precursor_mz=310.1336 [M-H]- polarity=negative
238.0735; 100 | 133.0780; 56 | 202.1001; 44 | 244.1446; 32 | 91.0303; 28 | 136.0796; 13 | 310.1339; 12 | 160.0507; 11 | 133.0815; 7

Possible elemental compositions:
C13H21N5O2S (-2.3 ppm), C15H22ClN3O2 (+2.6 ppm), C11H15F2N9 (-3.1 ppm), C21H17N3 (-4.4 ppm); 28 CHNOPSFCl formulas within 10 ppm
Molecular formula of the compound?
C15H22ClN3O2
Ion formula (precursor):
C15H21ClN3O2-
Report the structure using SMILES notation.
CCC(CO)Nc1ncc(C(=O)NC2CCCC2)cc1Cl
Instrument:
Bruker timsTOF Pro 2
Collision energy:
40 eV
Collision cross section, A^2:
183.1
